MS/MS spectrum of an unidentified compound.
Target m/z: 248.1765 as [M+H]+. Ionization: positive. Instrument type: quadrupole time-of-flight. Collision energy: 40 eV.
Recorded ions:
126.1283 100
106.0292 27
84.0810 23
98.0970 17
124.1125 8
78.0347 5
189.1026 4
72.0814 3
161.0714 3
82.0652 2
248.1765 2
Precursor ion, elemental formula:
C14H22N3O+
Give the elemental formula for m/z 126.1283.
C8H16N+
If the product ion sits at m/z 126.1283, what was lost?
C6H6N2O
What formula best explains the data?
C14H21N3O
What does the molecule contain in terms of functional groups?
amide, tertiary amine, pyridine, piperidine
Structure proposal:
CCCN1CCC(NC(=O)c2ccncc2)CC1
